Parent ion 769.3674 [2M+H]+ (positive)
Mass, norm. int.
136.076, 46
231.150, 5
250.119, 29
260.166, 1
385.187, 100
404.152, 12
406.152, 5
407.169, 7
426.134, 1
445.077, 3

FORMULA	C20H24N4O4
SMILES	COc1cccc(N2CC(C(=O)N3CCC(c4nc(C)no4)CC3)CC2=O)c1
INSTRUMENT	Bruker timsTOF Pro 2
COLLISION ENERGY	20/40/60 eV combined
CCS	277.4
